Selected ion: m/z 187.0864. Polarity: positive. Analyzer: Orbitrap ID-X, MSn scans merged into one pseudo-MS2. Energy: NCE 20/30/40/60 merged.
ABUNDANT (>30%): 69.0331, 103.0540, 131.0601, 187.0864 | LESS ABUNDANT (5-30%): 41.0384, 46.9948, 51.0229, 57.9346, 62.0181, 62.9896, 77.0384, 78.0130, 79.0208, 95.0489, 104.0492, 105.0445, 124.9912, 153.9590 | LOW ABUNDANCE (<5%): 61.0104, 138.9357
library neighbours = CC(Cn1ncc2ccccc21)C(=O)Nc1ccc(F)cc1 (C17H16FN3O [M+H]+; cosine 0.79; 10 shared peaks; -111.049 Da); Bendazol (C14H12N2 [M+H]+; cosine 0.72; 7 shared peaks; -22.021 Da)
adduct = [M+H-H2O]+
candidate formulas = C11H12N2O2 (-0.9 ppm), C6H13ClN6 (+3.3 ppm)
formula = C11H12N2O2
fragments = 131.0601 C8H7N2+; 77.0384 C6H5+; 69.0331 C4H5O+; 51.0229 C4H3+; 41.0384 C3H5+
diagnostic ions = 77.0384 = phenyl
smiles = CC(Cn1ncc2ccccc21)C(=O)O
